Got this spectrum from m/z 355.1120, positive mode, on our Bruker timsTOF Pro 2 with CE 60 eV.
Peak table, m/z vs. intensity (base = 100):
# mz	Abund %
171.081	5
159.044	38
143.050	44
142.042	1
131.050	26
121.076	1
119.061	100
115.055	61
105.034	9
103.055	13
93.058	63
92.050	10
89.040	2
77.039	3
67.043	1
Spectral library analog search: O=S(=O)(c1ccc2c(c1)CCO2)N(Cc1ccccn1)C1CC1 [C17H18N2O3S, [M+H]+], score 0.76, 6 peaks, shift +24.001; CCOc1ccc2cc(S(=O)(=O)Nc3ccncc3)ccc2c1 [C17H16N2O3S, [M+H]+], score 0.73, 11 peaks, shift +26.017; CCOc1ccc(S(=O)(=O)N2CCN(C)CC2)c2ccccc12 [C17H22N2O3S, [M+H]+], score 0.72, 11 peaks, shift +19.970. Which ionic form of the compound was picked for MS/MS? [M+H]+. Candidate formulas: C19H18N2O3S (+2.6 ppm), C11H22F4N2O2S2 (-3.3 ppm), C14H25Cl2N2O2P (+4.7 ppm), C8H18ClF3N6O4 (+4.8 ppm); 108 CHNOPSFCl formulas within 10 ppm. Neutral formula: C19H18N2O3S. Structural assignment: CCOc1ccc(S(=O)(=O)N2CCc3cnccc32)c2ccccc12.
